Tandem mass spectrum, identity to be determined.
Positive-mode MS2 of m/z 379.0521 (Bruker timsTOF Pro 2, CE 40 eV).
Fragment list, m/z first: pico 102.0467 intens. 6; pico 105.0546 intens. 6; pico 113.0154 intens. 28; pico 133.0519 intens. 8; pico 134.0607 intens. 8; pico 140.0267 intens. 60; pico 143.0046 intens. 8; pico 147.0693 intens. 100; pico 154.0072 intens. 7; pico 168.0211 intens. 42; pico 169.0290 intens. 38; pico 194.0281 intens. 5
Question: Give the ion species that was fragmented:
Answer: [M+H]+
Question: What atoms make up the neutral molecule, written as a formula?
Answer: C17H15ClN2O4S
Question: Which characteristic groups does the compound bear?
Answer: lactam; aniline nitrogen; sulfonamide; benzene ring; aryl chloride
Question: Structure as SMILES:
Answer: O=C1NCCc2ccc(S(=O)(=O)N3CCOc4ccc(Cl)cc43)cc21
